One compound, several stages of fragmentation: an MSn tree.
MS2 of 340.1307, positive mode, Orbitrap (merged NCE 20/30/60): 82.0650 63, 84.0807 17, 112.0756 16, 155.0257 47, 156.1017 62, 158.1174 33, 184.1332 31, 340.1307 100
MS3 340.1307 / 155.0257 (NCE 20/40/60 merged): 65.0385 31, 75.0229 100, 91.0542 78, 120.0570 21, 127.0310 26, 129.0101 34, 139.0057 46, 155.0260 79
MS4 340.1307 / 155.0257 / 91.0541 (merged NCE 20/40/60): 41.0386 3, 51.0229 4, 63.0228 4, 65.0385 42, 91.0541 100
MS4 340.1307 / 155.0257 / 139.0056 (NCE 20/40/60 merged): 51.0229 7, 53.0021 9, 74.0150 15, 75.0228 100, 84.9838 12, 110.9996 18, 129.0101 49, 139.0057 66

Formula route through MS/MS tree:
C17H23ClNO4+, minus C9H15NO3 gives C8H8ClO+, minus CHClO gives C7H7+
adduct: [M+H]+
formula: C17H22ClNO4
smiles: CCOC(=O)C1CCN(C(=O)C(C)Oc2cccc(Cl)c2)CC1
